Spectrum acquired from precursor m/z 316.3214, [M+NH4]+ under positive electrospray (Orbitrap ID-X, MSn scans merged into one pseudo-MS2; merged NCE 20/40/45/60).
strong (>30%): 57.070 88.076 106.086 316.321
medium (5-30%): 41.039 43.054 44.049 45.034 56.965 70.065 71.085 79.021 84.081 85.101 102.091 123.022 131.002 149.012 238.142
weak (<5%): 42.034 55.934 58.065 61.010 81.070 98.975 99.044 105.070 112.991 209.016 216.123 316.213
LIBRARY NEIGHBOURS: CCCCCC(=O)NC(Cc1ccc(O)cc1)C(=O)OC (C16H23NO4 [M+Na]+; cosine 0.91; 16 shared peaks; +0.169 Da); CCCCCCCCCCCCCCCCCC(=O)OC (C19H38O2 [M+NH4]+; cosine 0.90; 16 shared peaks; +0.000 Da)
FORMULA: C19H38O2
RDBE: 1
NP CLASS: Fatty acids; Fatty Acids and Conjugates; Unsaturated fatty acids
SMILES: CCCCCCCCCCCCCCCCCCC(=O)O
NAME: Nonadecanoic acid
